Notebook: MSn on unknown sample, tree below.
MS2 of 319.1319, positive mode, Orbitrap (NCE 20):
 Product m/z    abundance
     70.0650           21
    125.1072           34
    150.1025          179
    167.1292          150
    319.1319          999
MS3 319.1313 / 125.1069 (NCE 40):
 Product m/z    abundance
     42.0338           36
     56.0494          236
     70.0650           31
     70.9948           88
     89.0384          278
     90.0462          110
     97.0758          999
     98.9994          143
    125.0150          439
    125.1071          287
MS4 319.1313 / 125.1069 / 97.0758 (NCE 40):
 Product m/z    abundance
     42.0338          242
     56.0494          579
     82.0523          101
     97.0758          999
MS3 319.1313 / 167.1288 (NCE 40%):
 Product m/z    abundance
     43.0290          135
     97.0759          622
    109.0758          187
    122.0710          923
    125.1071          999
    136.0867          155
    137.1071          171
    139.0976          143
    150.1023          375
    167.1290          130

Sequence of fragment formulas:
C16H20ClN4O+, minus C9H7ClN2O gives C7H13N2+, minus C2H4 gives C5H9N2+
C16H20ClN4O+, minus C8H5ClO gives C8H15N4+
Adduct: [M+H]+
Formula: C16H19ClN4O
Smiles: C(=NNC(=O)Cc1ccc(Cl)cc1)c1c(C)nn(CC)c1C
